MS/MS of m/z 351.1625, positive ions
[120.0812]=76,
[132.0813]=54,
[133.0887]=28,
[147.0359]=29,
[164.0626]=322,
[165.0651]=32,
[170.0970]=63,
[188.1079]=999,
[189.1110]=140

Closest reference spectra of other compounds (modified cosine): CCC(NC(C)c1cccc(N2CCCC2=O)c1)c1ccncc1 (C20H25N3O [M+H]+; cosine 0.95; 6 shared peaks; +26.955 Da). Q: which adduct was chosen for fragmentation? [M+H]+. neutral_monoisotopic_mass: 350.1543. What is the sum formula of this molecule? C20H19FN4O. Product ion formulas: 188.1079 C12H14NO+; 164.0626 C8H7FN3+; 132.0813 C9H10N+; 120.0812 C8H10N+. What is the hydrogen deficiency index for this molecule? 13. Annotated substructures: lactam, benzene ring, pyrimidine, aryl fluoride. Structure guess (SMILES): CC(Nc1ncnc2c(F)cccc12)c1ccc(N2CCCC2=O)cc1. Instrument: Bruker timsTOF Pro 2. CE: 20/40/60 eV combined. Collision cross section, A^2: 190.9.
